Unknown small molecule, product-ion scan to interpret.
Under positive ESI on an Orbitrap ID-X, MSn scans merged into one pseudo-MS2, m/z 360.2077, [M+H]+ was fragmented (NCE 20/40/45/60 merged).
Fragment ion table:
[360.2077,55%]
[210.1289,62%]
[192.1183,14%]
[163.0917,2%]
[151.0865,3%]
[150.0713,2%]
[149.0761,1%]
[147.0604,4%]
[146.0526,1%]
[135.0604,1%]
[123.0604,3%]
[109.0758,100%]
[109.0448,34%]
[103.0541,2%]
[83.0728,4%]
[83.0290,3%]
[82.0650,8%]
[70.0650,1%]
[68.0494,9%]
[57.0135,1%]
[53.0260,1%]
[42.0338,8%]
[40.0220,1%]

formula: C20H26FN3O2
smiles: Cc1n[nH]c(C)c1CCC(=O)N1CCC(CO)(Cc2ccc(F)cc2)C1
